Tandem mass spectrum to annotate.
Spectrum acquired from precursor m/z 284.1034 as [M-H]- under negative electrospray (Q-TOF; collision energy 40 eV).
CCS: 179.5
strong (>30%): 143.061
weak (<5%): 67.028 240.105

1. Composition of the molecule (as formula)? C15H15N3O3
2. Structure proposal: O=C(O)C1CCN(C(=O)c2ccc(-n3ccnc3)cc2)C1
3. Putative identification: 1-[4-(1H-imidazol-1-yl)benzoyl]pyrrolidine-3-carboxylic acid
